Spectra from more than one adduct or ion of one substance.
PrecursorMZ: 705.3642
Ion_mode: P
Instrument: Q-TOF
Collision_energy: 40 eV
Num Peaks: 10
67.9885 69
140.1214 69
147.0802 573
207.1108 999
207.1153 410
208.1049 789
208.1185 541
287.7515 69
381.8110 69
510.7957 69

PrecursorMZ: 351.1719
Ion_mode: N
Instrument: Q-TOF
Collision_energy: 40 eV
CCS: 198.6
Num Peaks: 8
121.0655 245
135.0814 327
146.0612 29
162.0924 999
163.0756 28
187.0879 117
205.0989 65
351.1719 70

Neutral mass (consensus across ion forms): 352.1785 from 705.3642 as [2M+H]+, 352.1792 from 351.1719 as [M-H]-
- Elemental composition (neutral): C21H24N2O3
- Which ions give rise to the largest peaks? from the [2M+H]+ precursor, 207.1108 C11H15N2O2+, 147.0802 C10H11O+, 67.9885 C3O2+
- What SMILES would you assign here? Cc1ccc2c(c1C)OCC2NC(=O)c1cc2c([nH]c1=O)CCCCC2
